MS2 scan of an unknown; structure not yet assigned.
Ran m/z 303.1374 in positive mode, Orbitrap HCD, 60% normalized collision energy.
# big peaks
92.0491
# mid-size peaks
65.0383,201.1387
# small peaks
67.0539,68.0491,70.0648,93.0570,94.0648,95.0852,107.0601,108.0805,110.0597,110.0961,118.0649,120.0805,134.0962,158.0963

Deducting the [M+H]+ adduct from the precursor gives 303.1374 - 1.0073 = 302.1301 Da.
Of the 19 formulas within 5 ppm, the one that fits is C16H19ClN4 (+1.0 ppm, RDBE 9).
Fragment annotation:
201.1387 C13H17N2+, loss of C3H3ClN2
92.0491 C6H6N+, loss of C10H14ClN3
65.0383 C5H5+, loss of C11H15ClN4
For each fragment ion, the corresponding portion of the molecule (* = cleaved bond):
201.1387 *C1CC2CCC(C1)N2Cc1cccnc1
92.0491 *Cc1cccnc1
Best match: Clc1cnn(C2CC3CCC(C2)N3Cc2cccnc2)c1 [C16H19ClN4]
